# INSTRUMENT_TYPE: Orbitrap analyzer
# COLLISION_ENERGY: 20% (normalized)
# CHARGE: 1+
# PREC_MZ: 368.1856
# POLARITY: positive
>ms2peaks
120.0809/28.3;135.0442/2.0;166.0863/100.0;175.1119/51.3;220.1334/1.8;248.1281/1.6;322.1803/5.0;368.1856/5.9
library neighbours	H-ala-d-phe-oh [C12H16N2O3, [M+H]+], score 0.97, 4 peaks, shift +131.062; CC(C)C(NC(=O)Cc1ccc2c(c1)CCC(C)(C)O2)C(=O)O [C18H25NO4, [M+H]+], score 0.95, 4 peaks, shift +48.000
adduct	[M+H]+
candidate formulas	C22H25NO4 (-0.1 ppm), C14H27ClFN5O3 (-0.9 ppm), C17H25F4NO3 (+3.5 ppm), C23H21N5 (-3.7 ppm); 26 CHNOPSFCl formulas within 5 ppm
formula	C22H25NO4
fragments	322.1803 C21H24NO2+; 175.1119 C12H15O+; 166.0863 C9H12NO2+; 120.0809 C8H10N+
class	Organic acids and derivatives > Carboxylic acids and derivatives
groups	carboxylic acid, amide, benzene ring
smiles	CC1(C)CCc2cc(CC(=O)NC(Cc3ccccc3)C(=O)O)ccc2O1
